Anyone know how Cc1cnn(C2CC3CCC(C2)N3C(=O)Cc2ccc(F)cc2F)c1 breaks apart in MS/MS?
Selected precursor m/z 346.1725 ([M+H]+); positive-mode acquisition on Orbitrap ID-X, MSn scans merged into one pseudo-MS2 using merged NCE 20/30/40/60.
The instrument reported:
m/z  rel. int.
110.096  100
67.054  46
346.172  40
68.049  20
264.119  20
65.038  8
41.039  7
127.035  7
93.070  6
69.057  6
54.034  3
55.054  3
